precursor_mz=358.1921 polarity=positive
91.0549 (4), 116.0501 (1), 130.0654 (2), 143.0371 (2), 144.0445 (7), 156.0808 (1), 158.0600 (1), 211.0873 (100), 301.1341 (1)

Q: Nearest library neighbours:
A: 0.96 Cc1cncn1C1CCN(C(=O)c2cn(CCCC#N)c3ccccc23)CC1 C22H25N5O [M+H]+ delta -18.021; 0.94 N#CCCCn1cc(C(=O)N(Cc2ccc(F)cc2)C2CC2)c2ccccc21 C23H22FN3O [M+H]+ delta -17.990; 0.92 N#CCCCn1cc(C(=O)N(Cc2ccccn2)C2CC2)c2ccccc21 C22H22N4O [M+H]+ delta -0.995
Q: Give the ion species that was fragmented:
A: [M+H]+
Q: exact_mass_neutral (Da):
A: 357.1841
Q: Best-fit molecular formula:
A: C23H23N3O
Q: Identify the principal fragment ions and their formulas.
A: 211.0873 C13H11N2O+, 144.0445 C9H6NO+, 91.0549 C7H7+
Q: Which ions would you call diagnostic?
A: 91.0549 = benzyl/tropylium
Q: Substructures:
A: amide, nitrile, benzene ring, indole
Q: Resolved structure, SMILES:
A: N#CCCCn1cc(C(=O)N(Cc2ccccc2)C2CC2)c2ccccc21
Q: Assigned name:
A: N-benzyl-1-(3-cyanopropyl)-N-cyclopropyl-1H-indole-3-carboxamide
Q: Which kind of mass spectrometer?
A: Bruker timsTOF Pro 2
Q: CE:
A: 40 eV
Q: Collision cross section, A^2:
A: 184.1
